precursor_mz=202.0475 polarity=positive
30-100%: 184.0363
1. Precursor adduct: [M+Na]+
2. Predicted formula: C9H9NO3
3. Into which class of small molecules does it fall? Organoheterocyclic compounds / Pyridines and derivatives
4. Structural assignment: O=C(O)c1cc2c([nH]c1=O)CCC2
5. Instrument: Orbitrap ID-X
6. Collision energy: 30% (normalized)
